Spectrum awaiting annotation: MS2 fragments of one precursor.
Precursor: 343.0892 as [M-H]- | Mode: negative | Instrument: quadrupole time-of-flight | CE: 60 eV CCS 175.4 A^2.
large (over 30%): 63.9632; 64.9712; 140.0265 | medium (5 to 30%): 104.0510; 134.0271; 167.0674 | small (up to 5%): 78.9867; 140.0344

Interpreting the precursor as [M-H]- gives M = 343.0892 + 1.0073, i.e. 344.0965 Da.
Of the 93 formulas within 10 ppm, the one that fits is C15H21ClN2O3S (+1.0 ppm, RDBE 6).
Key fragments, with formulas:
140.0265 C7H7ClN-, loss of C8H13NO3S
134.0271 C4H8NO2S-, loss of C11H12ClNO
104.0510 C7H6N-, loss of C8H14ClNO3S
64.9712 HO2S-, loss of C15H19ClN2O
63.9632 O2S-, loss of C15H20ClN2O
For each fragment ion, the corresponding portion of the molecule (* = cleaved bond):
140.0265 *Nc1cc(C)ccc1Cl
134.0271 *S(=O)(=O)N1CCCC1
104.0510 *Nc1cc(C)ccc1*
Confirmed: Cc1ccc(Cl)c(NC(=O)CCCS(=O)(=O)N2CCCC2)c1 (C15H21ClN2O3S).
